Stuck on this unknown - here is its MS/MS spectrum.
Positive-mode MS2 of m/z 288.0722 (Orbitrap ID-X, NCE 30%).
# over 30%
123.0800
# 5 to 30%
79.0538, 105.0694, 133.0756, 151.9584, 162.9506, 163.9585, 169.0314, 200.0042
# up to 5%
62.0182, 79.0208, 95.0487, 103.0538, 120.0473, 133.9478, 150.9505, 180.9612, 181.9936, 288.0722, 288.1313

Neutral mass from [M+H]+: 288.0722 - 1.0073 = 287.0649 Da.
Even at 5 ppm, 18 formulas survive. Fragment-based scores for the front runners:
C12H17NO3S2 -0.2 ppm, 80%
C10H11F2N5OS -1.1 ppm, 80%
C7H9F4N5O3 +2.7 ppm, 68%
C11H12F2N3O2P +4.9 ppm, 75%
Fragment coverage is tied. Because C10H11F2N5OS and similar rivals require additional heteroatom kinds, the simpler C12H17NO3S2 is chosen (-0.2 ppm; RDBE 5).
Taking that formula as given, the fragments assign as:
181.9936 C4H8NO3S2+, loss of C8H10
169.0314 C8H9O2S+, loss of C4H9NOS
163.9585 C4H4O3S2+, loss of C8H14N
162.9506 C4H3O3S2+, loss of C8H15N
151.9584 C3H4O3S2+, loss of C9H14N
150.9505 C3H3O3S2+, loss of C9H15N
105.0694 C8H9+, loss of C4H9NO3S2
103.0538 C8H7+, loss of C4H11NO3S2
79.0538 C6H7+, loss of C6H11NO3S2
Structural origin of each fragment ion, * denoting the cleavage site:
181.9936 *S(=O)(=O)N=S1(=O)CCCC1
169.0314 *S(=O)(=O)c1cccc(CC)c1
105.0694 *c1cccc(CC)c1
103.0538 *c1cccc(CC)c1
All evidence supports C12H17NO3S2 with the connectivity CCc1cccc(S(=O)(=O)N=S2(=O)CCCC2)c1.
Positional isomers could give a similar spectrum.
